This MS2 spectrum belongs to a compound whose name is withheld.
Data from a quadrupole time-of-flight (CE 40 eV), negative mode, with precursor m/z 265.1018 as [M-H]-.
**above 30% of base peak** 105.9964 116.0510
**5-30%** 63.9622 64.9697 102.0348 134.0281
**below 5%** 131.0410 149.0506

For [M-H]- the neutral molecule weighs 265.1018 + 1.0073 = 266.1091.
A 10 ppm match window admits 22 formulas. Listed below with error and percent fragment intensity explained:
C11H12F2N6 -0.3 ppm, 56%
C13H18N2O2S +0.7 ppm, 100%
C13H15FN2O3 +9.0 ppm, 85%
C13H18N2O2S accounts for m/z 64.9697 as HO2S-, something the runner-up C13H15FN2O3 cannot do.
The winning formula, C13H18N2O2S, shows a +0.7 ppm deviation and RDBE 6.
Given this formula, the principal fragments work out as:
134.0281 C4H8NO2S-, loss of C9H9N
116.0510 C8H6N-, loss of C5H11NO2S
105.9964 C2H4NO2S-, loss of C11H13N
102.0348 C7H4N-, loss of C6H13NO2S
64.9697 HO2S-, loss of C13H16N2
63.9622 O2S-, loss of C13H17N2
Explained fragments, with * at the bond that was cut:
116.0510 *Cc1ccc(C#N)cc1
105.9964 *C(C)NS(*)(=O)=O
102.0348 *c1ccc(C#N)cc1
Structure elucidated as CC(C)C(C)NS(=O)(=O)Cc1ccc(C#N)cc1; its formula is C13H18N2O2S.
